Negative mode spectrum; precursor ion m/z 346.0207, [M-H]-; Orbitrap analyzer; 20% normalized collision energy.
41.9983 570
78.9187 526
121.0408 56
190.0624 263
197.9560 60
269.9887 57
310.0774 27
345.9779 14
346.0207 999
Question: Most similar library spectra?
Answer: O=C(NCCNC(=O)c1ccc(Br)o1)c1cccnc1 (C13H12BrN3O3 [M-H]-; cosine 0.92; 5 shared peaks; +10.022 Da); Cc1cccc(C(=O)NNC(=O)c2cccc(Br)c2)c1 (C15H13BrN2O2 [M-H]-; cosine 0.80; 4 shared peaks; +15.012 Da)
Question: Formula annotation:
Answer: C15H14BrN3O2
Question: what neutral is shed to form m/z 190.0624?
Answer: C6H5Br
Question: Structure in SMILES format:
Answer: O=C(NCCNC(=O)c1ccccc1Br)c1ccncc1
